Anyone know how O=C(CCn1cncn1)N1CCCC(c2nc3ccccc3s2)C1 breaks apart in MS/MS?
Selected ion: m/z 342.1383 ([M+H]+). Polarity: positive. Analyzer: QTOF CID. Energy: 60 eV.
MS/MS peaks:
84.081	8.6
109.011	7.5
136.022	19.3
148.022	66.5
162.038	37.4
168.081	6.9
169.088	6.6
173.030	43.8
174.037	38.9
176.052	14.4
186.037	63.0
187.045	100.0
190.069	42.9
200.053	26.4
202.069	81.3
245.075	7.4
